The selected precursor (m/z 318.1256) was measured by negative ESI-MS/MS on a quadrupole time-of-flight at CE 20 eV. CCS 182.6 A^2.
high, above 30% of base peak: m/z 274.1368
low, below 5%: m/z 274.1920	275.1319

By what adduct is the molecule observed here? [M-H]-
Enter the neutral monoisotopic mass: 319.1332
What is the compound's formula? C16H18FN3O3
Main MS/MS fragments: 274.1368 C15H17FN3O-
Anyone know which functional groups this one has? carboxylic acid, amide, benzene ring, pyrazole, aryl fluoride
Which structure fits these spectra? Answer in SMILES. Cc1cc(C(NC(=O)c2c(C)nn(C)c2C)C(=O)O)ccc1F
